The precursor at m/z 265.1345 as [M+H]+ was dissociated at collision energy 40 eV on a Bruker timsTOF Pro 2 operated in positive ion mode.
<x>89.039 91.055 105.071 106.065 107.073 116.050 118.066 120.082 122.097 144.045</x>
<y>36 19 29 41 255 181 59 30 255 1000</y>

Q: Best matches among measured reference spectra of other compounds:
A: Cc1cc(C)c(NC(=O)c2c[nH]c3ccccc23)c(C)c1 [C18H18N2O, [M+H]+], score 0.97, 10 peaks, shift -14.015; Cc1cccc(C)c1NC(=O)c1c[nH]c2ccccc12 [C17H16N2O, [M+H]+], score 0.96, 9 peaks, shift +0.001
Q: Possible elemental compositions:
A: C9H18ClFN6 (+2.5 ppm), C16H21ClO (-3.3 ppm), C17H16N2O (+3.6 ppm); 15 CHNOPSFCl formulas within 10 ppm
Q: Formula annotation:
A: C17H16N2O
Q: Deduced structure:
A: [nH]1cc(C(=O)Nc2ccc(C)cc2C)c2ccccc12
